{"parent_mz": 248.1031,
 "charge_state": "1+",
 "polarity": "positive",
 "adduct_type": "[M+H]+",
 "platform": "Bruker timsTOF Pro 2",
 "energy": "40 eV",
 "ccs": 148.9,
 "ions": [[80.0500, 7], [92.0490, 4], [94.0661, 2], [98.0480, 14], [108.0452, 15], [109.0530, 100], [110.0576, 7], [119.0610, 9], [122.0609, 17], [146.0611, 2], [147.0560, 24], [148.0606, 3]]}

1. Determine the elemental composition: C12H13N3O3
2. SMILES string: CC(=O)Nc1ccc(OCc2nnc(C)o2)cc1
3. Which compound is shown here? N-{4-[(5-methyl-1,3,4-oxadiazol-2-yl)methoxy]phenyl}acetamide
